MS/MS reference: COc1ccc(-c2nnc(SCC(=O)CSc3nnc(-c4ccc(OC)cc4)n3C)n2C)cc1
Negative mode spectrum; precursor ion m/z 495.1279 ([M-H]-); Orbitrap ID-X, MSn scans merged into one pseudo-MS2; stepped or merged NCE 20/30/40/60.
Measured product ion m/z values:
Peak m/z,Int.,annotation
57.9756,44,
71.9788,3,
104.0269,5,
118.0300,38,
162.0021,2,
205.0314,100,
220.0549,78,C10H10N3OS-
